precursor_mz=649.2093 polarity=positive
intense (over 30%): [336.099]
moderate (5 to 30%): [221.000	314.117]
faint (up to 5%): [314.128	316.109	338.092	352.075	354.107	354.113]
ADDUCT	[2M+Na]+
FORMULA	C13H19N3O4S
INSTRUMENT	Bruker timsTOF Pro 2
COLLISION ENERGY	40 eV
CCS	227.0
